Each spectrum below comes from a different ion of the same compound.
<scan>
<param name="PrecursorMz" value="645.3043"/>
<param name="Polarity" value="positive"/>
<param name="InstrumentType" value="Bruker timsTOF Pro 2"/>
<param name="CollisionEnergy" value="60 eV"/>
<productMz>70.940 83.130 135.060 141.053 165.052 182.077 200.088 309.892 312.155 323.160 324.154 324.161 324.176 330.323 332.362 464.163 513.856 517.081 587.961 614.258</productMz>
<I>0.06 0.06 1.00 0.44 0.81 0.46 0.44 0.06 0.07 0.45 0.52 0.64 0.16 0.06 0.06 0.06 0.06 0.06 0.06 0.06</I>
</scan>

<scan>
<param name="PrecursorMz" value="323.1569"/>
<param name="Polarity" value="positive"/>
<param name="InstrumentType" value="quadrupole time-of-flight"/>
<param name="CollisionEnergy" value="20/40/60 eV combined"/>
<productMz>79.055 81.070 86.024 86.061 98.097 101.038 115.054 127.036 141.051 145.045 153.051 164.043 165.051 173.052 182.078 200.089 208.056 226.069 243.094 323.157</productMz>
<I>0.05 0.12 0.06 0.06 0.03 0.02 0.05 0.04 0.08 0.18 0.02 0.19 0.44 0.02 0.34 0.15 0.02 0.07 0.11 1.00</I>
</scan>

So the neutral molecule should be 322.1485 from 645.3043 as [2M+H]+; 322.1496 from 323.1569 as [M+H]+.
1. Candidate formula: C17H20F2N2O2
2. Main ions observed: from the [2M+H]+ precursor, 200.088 C10H12F2NO+, 182.077 C10H10F2N+, 135.060 C9H8F+
3. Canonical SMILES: c1(F)cc(C2CC(O)CN2C(=O)NC2CC=CCC2)ccc1F
